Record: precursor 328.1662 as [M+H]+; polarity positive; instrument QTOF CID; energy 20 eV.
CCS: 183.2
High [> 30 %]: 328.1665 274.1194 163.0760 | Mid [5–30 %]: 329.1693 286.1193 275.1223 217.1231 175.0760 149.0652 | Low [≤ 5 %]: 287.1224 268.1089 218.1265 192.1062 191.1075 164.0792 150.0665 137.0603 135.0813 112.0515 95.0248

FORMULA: C18H21N3O3
SMILES: COc1ccc2c(c1)OCC(NC(=O)c1ccnn1C1CCC1)C2
